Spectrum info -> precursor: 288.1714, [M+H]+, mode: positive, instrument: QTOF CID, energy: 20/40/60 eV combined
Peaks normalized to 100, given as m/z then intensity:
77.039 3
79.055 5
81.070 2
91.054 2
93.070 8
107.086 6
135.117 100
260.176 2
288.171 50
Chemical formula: C16H21N3O2
Compound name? N-(6-methyl-2-oxo-1,2-dihydropyrimidin-4-yl)adamantane-1-carboxamide
Proposed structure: Cc1cc(NC(=O)C23CC4CC(CC(C4)C2)C3)nc(=O)[nH]1
